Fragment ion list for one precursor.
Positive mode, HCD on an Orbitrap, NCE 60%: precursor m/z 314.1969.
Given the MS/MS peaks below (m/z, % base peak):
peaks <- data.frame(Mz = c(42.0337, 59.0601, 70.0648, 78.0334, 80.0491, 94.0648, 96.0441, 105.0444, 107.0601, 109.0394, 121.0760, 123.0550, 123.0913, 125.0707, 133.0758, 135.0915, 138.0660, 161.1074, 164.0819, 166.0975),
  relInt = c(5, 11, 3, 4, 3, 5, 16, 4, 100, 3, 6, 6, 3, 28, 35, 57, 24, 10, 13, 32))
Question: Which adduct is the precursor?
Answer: [M+H]+
Question: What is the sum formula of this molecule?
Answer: C17H23N5O
Question: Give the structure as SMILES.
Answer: CCOc1cc(N2CCCN(c3ccccn3)CC2)nc(C)n1
Question: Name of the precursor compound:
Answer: 1-(6-ethoxy-2-methylpyrimidin-4-yl)-4-(pyridin-2-yl)-1,4-diazepane
